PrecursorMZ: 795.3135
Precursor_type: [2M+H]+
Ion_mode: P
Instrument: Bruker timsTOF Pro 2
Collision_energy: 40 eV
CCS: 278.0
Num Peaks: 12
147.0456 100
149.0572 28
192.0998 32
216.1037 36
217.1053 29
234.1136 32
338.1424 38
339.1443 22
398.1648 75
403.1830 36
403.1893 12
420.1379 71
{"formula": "C22H23NO6", "smiles": "COc1cc2c(cc1OC)C(CC(=O)O)N(C(=O)c1ccc3c(c1)CCO3)CC2"}
